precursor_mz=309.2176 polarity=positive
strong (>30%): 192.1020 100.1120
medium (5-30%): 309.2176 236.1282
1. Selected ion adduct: [M+H]+
2. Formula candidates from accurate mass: C17H28N2O3 (+1.1 ppm), C15H30F2N2S (+1.8 ppm), C15H33O4P (-4.3 ppm), C11H29N6O2P (+4.4 ppm), C16H33ClO3 (-4.9 ppm); 8 CHNOPSFCl formulas within 5 ppm
3. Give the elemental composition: C17H28N2O3
4. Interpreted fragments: 236.1282 C13H18NO3+; 192.1020 C11H14NO2+; 100.1120 C6H14N+
5. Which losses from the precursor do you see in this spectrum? C4H11N (diethylamine) to 236.1282
6. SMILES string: CCCCOc1cc(C(=O)OCCN(CC)CC)ccc1N
7. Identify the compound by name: Oxybuprocaine
8. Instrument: Orbitrap ID-X
9. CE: NCE 20
